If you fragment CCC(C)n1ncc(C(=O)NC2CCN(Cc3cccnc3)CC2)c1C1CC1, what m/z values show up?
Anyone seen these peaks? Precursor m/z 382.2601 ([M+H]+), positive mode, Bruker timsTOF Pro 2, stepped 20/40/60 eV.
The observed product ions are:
S >30% | 80.050 [C5H6N+] / 107.061 [C6H7N2+] / 135.056 [C7H7N2O+] / 191.119 [C11H15N2O+] / 382.260 [C22H32N5O+]
M 5-30% | 163.124 [C10H15N2+]
W <5% | 82.065 [C5H8N+] / 92.050 [C6H6N+] / 94.065 [C6H8N+] / 108.045 [C6H6NO+] / 175.124 [C11H15N2+]
CCS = 199.0
